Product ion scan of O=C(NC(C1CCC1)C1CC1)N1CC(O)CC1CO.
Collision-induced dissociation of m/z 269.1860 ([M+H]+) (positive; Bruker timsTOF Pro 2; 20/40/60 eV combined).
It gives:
abundant (> 30 %)	118.087, 269.186
less abundant (5–30 %)	82.066, 100.076, 144.066
low abundance (≤ 5 %)	67.055, 80.050, 81.071, 109.101, 126.055, 126.128, 161.093
Ion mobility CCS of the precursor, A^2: 166.3
